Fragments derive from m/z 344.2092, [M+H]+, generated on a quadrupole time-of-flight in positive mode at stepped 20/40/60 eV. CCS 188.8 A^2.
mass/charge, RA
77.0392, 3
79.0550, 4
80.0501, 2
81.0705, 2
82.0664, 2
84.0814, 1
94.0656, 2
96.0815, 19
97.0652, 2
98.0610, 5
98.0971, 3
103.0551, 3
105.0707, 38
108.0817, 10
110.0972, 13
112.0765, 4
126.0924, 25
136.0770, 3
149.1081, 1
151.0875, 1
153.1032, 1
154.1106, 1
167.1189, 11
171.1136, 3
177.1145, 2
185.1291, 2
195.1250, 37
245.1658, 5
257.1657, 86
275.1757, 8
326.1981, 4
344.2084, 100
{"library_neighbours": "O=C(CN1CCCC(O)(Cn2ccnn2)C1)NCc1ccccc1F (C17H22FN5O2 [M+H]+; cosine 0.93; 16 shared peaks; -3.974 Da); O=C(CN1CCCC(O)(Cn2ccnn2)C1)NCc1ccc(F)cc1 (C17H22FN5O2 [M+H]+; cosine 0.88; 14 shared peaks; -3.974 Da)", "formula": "C18H25N5O2", "fragments": "257.1657 C16H21N2O+; 195.1250 C9H15N4O+; 126.0924 C7H12NO+; 105.0707 C8H9+; 96.0815 C6H10N+", "smiles": "Cc1cccc(CNC(=O)CN2CCCC(O)(Cn3ccnn3)C2)c1"}
